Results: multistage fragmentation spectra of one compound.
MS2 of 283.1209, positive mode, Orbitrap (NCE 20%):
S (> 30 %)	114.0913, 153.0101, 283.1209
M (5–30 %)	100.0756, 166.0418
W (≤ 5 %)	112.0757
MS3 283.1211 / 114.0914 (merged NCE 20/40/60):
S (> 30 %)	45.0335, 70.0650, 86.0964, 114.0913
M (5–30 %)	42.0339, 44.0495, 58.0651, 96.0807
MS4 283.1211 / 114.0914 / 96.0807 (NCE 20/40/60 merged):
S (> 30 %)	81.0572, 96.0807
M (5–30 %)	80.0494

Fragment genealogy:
C14H20ClN2O2+, minus C8H8ClNO gives C6H12NO+, minus H2O gives C6H10N+
1. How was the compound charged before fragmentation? [M+H]+
2. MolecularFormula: C14H19ClN2O2
3. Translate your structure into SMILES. Cc1ccc(C(=O)NCC2CN(C)CCO2)cc1Cl
